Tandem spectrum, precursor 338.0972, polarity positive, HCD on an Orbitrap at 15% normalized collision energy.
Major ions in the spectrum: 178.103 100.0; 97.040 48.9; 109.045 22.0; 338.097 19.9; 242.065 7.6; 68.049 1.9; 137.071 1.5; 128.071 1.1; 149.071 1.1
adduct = [M+H]+
formula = C15H16FN3O3S
precursor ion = C15H17FN3O3S+
fragments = 242.065 C11H13FNO2S+, 109.045 C7H6F+, 97.040 C4H5N2O+
smiles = O=S(=O)(Cc1cccc(F)c1)N1CCC(Oc2cccnn2)C1
